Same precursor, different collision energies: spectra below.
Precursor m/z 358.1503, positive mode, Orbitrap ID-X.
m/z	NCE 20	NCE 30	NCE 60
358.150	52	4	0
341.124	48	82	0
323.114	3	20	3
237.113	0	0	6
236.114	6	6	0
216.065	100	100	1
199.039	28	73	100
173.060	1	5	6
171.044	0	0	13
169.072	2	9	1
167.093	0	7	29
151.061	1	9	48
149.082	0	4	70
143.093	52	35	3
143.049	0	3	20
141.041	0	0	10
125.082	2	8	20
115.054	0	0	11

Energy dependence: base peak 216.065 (C12H10NO3+) at low CE -> 199.039 (C12H7O3+) at high CE.
ADDUCT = [M+H]+
FRAGMENTS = 341.124 C17H17N4O4+, 323.114 C17H15N4O3+, 216.065 C12H10NO3+, 199.039 C12H7O3+, 171.044 C11H7O2+, 151.061 C6H7N4O+, 149.082 C7H9N4+, 143.093 C5H11N4O+
FORMULA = C17H19N5O4
SMILES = CC1=C(C(N)=O)C(c2ccc3c(c2)OCO3)n2nc(CCCO)nc2N1
